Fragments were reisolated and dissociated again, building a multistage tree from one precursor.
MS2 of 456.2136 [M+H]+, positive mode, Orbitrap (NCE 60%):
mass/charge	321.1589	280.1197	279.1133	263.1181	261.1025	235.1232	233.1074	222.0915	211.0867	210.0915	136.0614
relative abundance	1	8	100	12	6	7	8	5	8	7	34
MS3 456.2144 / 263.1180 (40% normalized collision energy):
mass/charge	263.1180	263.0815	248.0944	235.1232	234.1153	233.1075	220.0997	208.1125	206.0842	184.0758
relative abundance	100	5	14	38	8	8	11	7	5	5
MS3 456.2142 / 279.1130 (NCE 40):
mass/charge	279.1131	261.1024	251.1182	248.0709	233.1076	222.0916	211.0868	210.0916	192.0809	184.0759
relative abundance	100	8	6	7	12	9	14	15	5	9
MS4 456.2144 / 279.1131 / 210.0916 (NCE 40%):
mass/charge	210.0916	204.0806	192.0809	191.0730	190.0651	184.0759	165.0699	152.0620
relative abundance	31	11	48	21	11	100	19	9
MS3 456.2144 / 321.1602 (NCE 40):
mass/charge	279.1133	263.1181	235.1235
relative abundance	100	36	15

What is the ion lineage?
C25H26N7O2+, minus C8H11N5O gives C17H15N2O+
C25H26N7O2+, minus C8H11N5 gives C17H15N2O2+, minus C3H3NO gives C14H12NO+
C25H26N7O2+, minus C5H5N5 gives C20H21N2O2+
Q: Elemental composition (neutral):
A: C25H25N7O2
Q: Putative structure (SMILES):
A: CC(Nc1ncnc(N)c1C#N)c1cc2cccc(-c3ccc(=O)n(C)c3)c2c(=O)n1C(C)C
